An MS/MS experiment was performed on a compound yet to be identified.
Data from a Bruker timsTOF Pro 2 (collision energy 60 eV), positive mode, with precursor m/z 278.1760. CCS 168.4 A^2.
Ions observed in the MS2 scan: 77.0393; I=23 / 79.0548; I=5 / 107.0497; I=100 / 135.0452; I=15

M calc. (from [M+H]+): 278.1760 - 1.0073 = 277.1687 Da
Entry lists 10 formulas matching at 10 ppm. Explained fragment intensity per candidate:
C13H24FNO4 -0.8 ppm, 30%
C16H23NO3 +3.4 ppm, 100%
C14H20FN5 -5.6 ppm, 89%
C9H20FN7O2 +8.9 ppm, 20%
In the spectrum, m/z 135.0452 is attributed to C8H7O2+ from C16H23NO3, which C14H20FN5 cannot reproduce.
best_formula=C16H23NO3 ppm_error=+3.4 rdbe=6
Working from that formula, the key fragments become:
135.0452 C8H7O2+, loss of C8H17NO
107.0497 C7H7O+, loss of C9H17NO2
79.0548 C6H7+, loss of C10H17NO3
77.0393 C6H5+, loss of C10H19NO3; phenyl
Fragment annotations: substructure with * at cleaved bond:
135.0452 *Cc1ccc(C(=O)O)cc1
107.0497 *C(=O)c1ccc(*)cc1
79.0548 *c1ccc(*)cc1
77.0393 *c1ccc(*)cc1
Solution: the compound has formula C16H23NO3 and SMILES CC(C)OC1CCCN(Cc2ccc(C(=O)O)cc2)C1.
